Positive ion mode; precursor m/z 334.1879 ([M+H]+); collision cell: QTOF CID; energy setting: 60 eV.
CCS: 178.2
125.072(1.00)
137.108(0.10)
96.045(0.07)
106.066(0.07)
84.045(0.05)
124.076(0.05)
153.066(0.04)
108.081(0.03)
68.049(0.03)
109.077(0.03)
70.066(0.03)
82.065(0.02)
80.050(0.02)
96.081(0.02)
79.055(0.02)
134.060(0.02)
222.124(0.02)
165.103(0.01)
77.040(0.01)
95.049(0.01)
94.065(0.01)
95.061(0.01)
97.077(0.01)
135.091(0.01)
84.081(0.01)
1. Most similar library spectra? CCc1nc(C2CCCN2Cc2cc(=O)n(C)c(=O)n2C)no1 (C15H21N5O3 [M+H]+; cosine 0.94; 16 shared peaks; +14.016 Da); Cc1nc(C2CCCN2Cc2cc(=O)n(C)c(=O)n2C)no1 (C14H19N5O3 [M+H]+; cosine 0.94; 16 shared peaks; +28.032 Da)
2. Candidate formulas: C11H26F3N5OS (-1.2 ppm), C16H23N5O3 (+1.6 ppm), C10H24N9O2P (+4.7 ppm); 23 CHNOPSFCl formulas within 10 ppm
3. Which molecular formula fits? C16H23N5O3
4. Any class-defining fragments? 70.066 = pyrrolinium (proline/pyrrolidine immonium)
5. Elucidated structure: CC(C)c1nc(C2CCCN2Cc2cc(=O)n(C)c(=O)n2C)no1
